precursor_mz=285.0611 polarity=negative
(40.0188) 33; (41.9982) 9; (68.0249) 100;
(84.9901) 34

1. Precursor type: [M-H]-
2. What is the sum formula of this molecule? C11H9F3N4O2
3. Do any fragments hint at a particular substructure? 41.9982 = cyanate
4. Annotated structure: O=C(NCc1ccc(OC(F)(F)F)cc1)c1cn[nH]n1
5. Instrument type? Orbitrap ID-X
6. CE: NCE 60%
